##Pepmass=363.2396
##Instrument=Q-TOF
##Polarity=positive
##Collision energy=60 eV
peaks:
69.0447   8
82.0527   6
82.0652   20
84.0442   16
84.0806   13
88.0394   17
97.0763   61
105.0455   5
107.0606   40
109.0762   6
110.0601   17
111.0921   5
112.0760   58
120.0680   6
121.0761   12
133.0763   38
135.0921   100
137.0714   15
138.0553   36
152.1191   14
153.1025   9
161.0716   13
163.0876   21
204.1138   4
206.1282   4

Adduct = [M+H]+
Candidate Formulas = C19H30N4O3 (+1.5 ppm), C16H31FN4O4 (-1.7 ppm), C18H34O7 (+5.2 ppm), C17H27FN8 (-5.4 ppm), C19H33ClF2N2 (+6.3 ppm); 22 CHNOPSFCl formulas within 10 ppm
Formula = C19H30N4O3
Fragments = 135.0921 C8H11N2+; 112.0760 C6H10NO+; 97.0763 C5H9N2+
Smiles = CCN1C(=O)CC(C(=O)NCCOC2CCCC2)C1c1nccn1CC
